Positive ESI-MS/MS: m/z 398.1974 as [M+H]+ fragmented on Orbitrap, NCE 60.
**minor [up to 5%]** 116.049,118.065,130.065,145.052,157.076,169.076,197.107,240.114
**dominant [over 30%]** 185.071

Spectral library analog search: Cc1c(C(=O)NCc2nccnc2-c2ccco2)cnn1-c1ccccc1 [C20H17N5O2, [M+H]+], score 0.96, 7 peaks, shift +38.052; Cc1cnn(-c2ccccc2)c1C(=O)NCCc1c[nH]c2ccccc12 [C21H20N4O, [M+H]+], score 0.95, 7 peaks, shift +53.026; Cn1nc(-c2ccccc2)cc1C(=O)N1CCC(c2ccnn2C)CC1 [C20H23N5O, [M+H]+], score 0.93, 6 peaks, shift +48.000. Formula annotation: C24H23N5O. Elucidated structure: n1(-c2ccccc2)ncc(C(=O)N2CCC(c3ccc4cccnc4n3)CC2)c1C.
